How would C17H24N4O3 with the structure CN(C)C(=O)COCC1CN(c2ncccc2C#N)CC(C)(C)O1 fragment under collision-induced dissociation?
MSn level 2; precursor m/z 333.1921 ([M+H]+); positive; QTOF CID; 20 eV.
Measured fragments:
intense, > 30 % | 261.1355 / 333.1929
moderate, 5–30 % | 142.0871 / 158.0722 / 230.1299 / 315.1827
faint, ≤ 5 % | 86.0606 / 130.0868
